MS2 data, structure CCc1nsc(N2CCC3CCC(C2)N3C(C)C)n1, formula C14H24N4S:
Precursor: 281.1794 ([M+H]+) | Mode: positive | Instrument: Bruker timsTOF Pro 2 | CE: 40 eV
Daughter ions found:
m=82.065 h=0.63 [C5H8N+]; m=84.081 h=0.89 [C5H10N+]; m=110.097 h=0.95 [C7H12N+]; m=115.032 h=0.30 [C4H7N2S+]; m=124.113 h=0.36 [C8H14N+]; m=126.128 h=0.89 [C8H16N+]; m=130.044 h=0.32 [C4H8N3S+]; m=142.044 h=0.60 [C5H8N3S+]; m=156.060 h=0.33 [C6H10N3S+]; m=167.065 h=0.35 [C8H11N2S+]; m=168.060 h=0.35 [C7H10N3S+]; m=194.075 h=0.68 [C9H12N3S+]; m=211.101 h=0.33 [C9H15N4S+]; m=222.107 h=1.00 [C11H16N3S+]; m=239.133 h=0.80 [C11H19N4S+]; m=281.180 h=0.50 [C14H25N4S+]
Ion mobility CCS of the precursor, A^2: 161.0
